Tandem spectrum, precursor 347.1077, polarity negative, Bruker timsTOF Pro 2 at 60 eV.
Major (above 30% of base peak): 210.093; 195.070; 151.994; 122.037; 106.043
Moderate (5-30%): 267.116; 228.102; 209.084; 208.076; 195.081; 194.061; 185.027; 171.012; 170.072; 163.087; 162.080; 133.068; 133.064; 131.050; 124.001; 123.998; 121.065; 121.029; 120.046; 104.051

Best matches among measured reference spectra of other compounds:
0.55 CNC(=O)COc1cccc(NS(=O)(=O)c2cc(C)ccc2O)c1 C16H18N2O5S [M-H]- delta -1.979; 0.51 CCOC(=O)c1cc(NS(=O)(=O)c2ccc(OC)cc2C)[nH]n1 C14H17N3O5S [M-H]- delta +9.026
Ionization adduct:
[M-H]-
Write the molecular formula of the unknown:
C17H20N2O4S
Give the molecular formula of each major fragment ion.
151.994 C7H4O2S-; 121.065 C8H9O-; 106.043 C7H6O-
Structure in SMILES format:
CNC(=O)Cc1ccc(NS(=O)(=O)c2ccc(OC)cc2C)cc1
